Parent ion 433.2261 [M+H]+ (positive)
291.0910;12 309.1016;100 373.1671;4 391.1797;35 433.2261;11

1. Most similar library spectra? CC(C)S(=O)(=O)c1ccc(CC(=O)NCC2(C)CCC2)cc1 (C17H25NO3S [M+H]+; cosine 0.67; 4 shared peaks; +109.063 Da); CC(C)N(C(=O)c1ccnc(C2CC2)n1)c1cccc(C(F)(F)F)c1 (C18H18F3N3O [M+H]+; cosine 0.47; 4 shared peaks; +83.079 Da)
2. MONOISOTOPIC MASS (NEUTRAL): 432.2195
3. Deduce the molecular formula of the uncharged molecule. C22H32N4O3S
4. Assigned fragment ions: 391.1797 C19H27N4O3S+; 309.1016 C13H17N4O3S+; 291.0910 C13H15N4O2S+
5. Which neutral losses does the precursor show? C3H6 (propene) to 391.1797
6. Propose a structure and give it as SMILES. CCN(C1CCCCC1)S(=O)(=O)c1ccc(C(=O)Nc2cc(C)nn2C(C)C)cc1
7. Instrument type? Orbitrap ID-X
8. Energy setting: NCE 30%
